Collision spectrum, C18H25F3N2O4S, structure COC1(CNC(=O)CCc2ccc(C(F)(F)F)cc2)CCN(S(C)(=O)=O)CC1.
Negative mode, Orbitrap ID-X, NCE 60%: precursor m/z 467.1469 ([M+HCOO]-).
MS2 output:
41.9980 -> 4 CNO-, 44.9977 -> 85, 63.9619 -> 28 O2S-, 78.9853 -> 100 CH3O2S-, 91.9806 -> 4 CH2NO2S-, 93.9962 -> 77 CH4NO2S-, 153.0513 -> 4, 172.0429 -> 4, 189.0693 -> 11, 199.0366 -> 4, 216.0632 -> 11, 311.1366 -> 8
